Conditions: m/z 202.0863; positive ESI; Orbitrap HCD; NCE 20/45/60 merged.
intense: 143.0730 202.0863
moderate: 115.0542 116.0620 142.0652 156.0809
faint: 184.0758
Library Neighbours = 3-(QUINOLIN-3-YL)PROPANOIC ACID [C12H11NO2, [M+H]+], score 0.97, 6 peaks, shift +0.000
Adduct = [M+H]+
Formula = C12H11NO2
Fragments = 156.0809 C11H10N+; 143.0730 C10H9N+; 142.0652 C10H8N+
Neutral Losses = CH2O2 (formic acid (or H2O + CO)) to 156.0809, C2H4O2 (acetic acid) to 142.0652
Smiles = O=C(O)CCc1cncc2ccccc12
